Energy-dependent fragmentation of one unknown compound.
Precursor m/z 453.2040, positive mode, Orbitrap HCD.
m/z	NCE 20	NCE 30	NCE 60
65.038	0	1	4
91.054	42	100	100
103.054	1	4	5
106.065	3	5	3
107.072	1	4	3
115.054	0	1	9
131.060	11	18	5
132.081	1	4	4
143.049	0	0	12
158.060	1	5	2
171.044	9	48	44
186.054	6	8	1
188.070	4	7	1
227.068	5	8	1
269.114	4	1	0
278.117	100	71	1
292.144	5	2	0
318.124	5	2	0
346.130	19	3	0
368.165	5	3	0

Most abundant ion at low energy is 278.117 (C18H16NO2+); at high energy it is 91.054 (C7H7+).
adduct: [M+H]+
formula: C26H24N6O2
smiles: CC1=C(C(=O)Nc2ccccc2C)C(c2ccccc2OCc2ccccc2)n2nnnc2N1
